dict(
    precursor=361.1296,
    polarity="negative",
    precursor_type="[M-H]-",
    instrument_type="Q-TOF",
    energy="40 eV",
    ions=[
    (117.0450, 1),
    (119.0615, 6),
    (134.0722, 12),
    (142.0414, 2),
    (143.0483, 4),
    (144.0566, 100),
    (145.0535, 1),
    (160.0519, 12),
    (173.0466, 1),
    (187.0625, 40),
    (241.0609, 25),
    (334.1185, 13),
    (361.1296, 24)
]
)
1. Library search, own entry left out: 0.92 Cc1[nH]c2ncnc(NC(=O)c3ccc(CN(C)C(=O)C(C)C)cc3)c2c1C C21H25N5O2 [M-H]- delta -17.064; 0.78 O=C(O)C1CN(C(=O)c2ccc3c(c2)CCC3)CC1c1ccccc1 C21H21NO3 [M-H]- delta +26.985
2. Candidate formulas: C15H18F4N4O2 (+0.8 ppm), C15H26F4OS2 (+2.1 ppm), C18H17F3N4O (+4.0 ppm); 96 CHNOPSFCl formulas within 10 ppm
3. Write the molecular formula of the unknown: C18H17F3N4O
4. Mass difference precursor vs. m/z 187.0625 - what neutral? C9H9F3
5. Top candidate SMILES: Cc1[nH]c2ncnc(NC(=O)c3ccc(CCC(F)(F)F)cc3)c2c1C
